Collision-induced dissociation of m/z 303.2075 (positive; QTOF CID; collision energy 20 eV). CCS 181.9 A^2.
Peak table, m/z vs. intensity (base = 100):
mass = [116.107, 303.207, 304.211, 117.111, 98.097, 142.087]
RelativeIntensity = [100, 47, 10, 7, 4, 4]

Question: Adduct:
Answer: [M+H]+
Question: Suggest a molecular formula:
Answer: C18H26N2O2
Question: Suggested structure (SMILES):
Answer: O=C(NC1CCC(c2ccccc2)C1)N1CCCC(CO)C1
